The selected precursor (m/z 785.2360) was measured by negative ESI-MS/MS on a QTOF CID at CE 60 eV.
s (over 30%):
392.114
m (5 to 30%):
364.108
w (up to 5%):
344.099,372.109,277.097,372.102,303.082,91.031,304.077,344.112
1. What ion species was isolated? [2M-H]-
2. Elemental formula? C18H15F4N5O
3. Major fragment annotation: 392.114 C18H14F4N5O-
4. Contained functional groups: amide; benzene ring; pyridine; piperidine; trifluoromethyl
5. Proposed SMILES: O=C(c1ccc2[nH]nnc2n1)N1CCC(F)(c2ccccc2C(F)(F)F)CC1
6. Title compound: 4-fluoro-1-{1H-[1,2,3]triazolo[4,5-b]pyridine-5-carbonyl}-4-[2-(trifluoromethyl)phenyl]piperidine
